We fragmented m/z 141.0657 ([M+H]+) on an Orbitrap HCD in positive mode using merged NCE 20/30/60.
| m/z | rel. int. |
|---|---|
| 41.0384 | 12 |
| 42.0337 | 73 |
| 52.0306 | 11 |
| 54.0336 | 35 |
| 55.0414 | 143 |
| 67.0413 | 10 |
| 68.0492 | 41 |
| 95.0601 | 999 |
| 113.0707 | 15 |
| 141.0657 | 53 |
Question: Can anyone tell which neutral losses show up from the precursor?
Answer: CH2O2 (formic acid (or H2O + CO)) to 95.0601
Question: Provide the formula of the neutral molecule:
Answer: C6H8N2O2
Question: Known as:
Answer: (1-methyl-1H-pyrazol-3-yl)acetic acid
Question: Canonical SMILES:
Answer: Cn1ccc(CC(=O)O)n1
